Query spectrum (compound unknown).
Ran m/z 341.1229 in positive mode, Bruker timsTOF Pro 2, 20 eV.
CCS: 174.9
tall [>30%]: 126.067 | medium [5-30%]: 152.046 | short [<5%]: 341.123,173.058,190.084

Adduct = [M+H]+
Formula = C15H15F3N4O2
Smiles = Cn1ccnc(NC(=O)NCc2ccccc2CC(F)(F)F)c1=O
